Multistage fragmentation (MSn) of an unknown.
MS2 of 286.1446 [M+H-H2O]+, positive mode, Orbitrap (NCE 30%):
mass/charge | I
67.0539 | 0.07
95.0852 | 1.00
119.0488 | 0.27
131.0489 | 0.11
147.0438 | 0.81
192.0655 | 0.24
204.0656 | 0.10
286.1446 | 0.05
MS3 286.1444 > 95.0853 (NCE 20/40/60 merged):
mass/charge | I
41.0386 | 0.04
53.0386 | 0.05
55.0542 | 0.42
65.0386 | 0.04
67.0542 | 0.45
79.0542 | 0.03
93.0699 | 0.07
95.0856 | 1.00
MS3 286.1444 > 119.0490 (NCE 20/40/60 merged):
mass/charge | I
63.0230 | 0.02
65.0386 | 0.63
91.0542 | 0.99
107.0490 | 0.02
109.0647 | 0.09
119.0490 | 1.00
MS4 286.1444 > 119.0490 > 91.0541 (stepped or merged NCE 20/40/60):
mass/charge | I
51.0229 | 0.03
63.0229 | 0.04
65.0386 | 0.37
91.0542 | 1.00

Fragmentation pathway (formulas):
C17H20NO3+ -(C10H9NO3)-> C7H11+
C17H20NO3+ -(C9H13NO2)-> C8H7O+ -(CO)-> C7H7+
1. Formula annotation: C17H21NO4
2. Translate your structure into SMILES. O=C1OC(C(=O)NCC2(O)CCCCC2)Cc2ccccc21
